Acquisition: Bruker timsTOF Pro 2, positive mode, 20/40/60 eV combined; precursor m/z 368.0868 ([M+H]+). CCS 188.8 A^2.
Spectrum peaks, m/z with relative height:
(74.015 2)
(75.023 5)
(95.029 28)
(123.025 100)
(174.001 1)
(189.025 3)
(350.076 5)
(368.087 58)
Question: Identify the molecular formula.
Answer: C19H14FN3O2S
Question: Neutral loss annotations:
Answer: H2O (water) to 350.076
Question: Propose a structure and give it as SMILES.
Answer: COc1ccc(-c2csc(NC(=O)c3ccccc3F)n2)cc1CC#N
